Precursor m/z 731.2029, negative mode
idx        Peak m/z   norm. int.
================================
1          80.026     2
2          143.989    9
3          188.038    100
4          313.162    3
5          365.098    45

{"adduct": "[2M-H]-", "formula": "C17H19FN2O4S", "fragments": "365.098 C17H18FN2O4S-", "instrument": "Bruker timsTOF Pro 2", "collision_energy": "60 eV", "ccs": "262.6"}
